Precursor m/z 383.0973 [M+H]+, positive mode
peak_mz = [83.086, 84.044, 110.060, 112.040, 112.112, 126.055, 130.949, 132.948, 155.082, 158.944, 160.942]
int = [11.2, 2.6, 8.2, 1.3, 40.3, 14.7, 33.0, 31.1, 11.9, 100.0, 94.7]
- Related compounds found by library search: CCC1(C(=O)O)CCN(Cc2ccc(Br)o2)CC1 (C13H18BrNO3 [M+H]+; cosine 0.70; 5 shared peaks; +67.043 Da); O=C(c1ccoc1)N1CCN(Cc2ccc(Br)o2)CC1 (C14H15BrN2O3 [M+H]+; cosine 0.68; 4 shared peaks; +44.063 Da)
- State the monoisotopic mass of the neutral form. 382.0892
- Molecular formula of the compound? C17H23BrN2O3
- Which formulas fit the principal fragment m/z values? 158.944 C5H4BrO+; 155.082 C7H11N2O2+; 130.949 C4H4Br+; 126.055 C6H8NO2+; 112.112 C7H14N+
- Give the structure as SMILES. CN(Cc1ccc(Br)o1)C(=O)C1CC(=O)N(C2CCCCC2)C1
- Substance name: N-[(5-bromofuran-2-yl)methyl]-1-cyclohexyl-N-methyl-5-oxopyrrolidine-3-carboxamide
- Instrument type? Bruker timsTOF Pro 2
- Collision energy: 40 eV
- CCS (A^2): 181.0
